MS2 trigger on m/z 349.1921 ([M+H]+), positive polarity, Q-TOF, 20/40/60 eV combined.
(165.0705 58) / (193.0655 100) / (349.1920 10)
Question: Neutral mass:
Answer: 348.1838
Question: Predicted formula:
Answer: C22H24N2O2
Question: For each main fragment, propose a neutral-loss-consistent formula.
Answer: 193.0655 C14H9O+; 165.0705 C13H9+
Question: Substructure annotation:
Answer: amide, benzene ring, piperidine
Question: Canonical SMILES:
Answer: CC(=O)NCC1CCN(C(=O)c2ccc3c(c2)Cc2ccccc2-3)CC1
